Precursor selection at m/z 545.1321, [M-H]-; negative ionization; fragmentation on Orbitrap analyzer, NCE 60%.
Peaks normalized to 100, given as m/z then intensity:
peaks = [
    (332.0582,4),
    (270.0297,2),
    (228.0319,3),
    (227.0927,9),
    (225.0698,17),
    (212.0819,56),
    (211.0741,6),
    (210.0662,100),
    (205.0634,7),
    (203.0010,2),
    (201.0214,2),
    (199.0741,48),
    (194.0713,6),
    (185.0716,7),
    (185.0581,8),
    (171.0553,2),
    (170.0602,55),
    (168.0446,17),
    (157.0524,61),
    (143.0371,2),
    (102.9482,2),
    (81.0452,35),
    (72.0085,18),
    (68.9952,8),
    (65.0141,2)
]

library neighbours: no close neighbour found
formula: C25H22ClF3N6O3
fragments: 212.0819 C12H10N3O-; 81.0452 C4H5N2-; 72.0085 C2H2NO2-
class: Carboxylic acids and derivatives / Amino acids, peptides, and analogues
name: Telotristat
smiles: Cc1ccn(-c2cc(Cl)ccc2C(Oc2cc(-c3ccc(CC(N)C(=O)O)cc3)nc(N)n2)C(F)(F)F)n1
